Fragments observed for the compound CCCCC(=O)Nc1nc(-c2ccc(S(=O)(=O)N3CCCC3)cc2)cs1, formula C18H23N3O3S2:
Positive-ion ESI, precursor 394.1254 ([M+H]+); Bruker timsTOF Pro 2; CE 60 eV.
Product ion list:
104.050 5
134.020 27
148.022 2
149.030 3
175.033 16
176.041 100
310.069 3
